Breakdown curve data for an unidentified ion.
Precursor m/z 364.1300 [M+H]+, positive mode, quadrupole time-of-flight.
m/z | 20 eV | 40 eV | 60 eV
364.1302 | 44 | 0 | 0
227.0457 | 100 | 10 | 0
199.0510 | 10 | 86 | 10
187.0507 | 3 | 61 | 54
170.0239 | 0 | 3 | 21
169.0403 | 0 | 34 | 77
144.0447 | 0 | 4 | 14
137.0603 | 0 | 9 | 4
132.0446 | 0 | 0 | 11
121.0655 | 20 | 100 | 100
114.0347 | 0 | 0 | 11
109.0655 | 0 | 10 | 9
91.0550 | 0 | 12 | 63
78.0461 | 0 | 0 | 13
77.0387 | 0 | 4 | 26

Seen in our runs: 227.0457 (C12H7N2O3+) tops the low-energy scan, 121.0655 (C8H9O+) tops the high-energy scan.
1. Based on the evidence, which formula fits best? C20H17N3O4
2. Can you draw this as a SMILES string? COc1cccc(CNC(=O)Cn2cnc3c(oc4ccccc43)c2=O)c1
